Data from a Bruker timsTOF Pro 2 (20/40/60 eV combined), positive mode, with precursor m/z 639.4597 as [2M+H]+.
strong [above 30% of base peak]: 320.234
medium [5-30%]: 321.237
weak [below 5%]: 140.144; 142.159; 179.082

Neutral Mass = 319.2260
Formula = C18H29N3O2
Fragments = 320.234 C18H30N3O2+; 179.082 C9H11N2O2+
Rdbe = 6
Groups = amide, piperidine, pyrimidine
Smiles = Cc1nc(=O)[nH]c(C)c1CCC(=O)N1CCC(C(C)(C)C)CC1
